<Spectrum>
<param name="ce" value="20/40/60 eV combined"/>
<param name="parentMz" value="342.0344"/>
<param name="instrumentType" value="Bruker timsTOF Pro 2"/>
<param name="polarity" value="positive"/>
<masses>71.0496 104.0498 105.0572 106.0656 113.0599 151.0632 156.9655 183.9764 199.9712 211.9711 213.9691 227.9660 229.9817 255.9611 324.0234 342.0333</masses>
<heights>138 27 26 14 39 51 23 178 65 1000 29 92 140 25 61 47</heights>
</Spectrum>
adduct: [M+H]+
fragments: 229.9817 C8H9BrNO2+; 211.9711 C8H7BrNO+; 183.9764 C7H7BrN+
formula: C14H16BrNO4
rdbe: 7
groups: carboxylic acid; amide; benzene ring; aryl bromide
name: 2-bromo-4-methyl-5-[2-(oxolan-2-yl)acetamido]benzoic acid
smiles: C(C(=O)Nc1cc(C(=O)O)c(Br)cc1C)C1CCCO1
